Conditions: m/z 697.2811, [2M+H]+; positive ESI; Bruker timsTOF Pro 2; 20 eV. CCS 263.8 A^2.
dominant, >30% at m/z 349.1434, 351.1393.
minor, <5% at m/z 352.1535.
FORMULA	C17H21ClN4O2
